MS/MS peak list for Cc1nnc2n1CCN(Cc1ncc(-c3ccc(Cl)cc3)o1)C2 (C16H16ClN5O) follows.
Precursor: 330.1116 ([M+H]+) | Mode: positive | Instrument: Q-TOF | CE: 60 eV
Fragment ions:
m/z (Th)	96.057	101.039	102.047	110.072	111.001	123.068	127.055	137.016	137.083	138.091	138.995
Relative	7	33	46	19	7	13	41	100	14	11	14
label	C4H6N3+	-	-	C5H8N3+	C6H4Cl+	-	-	-	-	-	-
CCS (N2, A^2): 179.0
